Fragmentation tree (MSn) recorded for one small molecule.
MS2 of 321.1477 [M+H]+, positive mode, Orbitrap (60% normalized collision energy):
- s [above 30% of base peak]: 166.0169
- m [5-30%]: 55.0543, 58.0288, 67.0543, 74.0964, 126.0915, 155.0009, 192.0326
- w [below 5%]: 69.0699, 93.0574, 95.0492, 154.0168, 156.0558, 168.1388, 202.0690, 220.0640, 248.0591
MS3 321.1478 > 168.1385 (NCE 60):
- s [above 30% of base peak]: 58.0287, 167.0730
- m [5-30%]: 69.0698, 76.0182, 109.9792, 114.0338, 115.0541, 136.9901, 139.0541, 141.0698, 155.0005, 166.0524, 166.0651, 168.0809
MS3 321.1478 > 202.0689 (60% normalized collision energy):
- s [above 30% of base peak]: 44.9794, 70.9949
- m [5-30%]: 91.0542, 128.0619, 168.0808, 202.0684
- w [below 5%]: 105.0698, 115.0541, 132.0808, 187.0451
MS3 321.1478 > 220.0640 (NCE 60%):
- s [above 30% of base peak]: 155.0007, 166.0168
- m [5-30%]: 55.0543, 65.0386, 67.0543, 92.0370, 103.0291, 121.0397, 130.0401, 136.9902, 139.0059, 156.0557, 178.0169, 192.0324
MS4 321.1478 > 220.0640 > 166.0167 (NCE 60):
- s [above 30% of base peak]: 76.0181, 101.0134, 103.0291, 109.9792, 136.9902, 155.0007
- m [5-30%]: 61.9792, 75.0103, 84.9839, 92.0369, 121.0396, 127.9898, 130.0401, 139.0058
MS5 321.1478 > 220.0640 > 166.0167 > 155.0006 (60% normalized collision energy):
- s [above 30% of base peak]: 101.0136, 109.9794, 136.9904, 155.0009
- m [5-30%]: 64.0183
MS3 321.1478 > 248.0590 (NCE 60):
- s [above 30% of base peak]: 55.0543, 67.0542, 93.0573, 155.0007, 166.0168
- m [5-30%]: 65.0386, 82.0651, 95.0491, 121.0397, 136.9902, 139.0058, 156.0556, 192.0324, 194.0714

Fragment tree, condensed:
C16H22ClN4O+ -(C6H4ClN3)-> C10H18NO+
C16H22ClN4O+ -(C5H11NO)-> C11H11ClN3+ -(C4H6)-> C7H5ClN3+
C16H22ClN4O+ -(C4H11N)-> C12H11ClN3O+
1. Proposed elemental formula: C16H21ClN4O
2. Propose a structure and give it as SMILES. CC(C)N(C)C(=O)C1CCN(c2ncc(C#N)cc2Cl)CC1
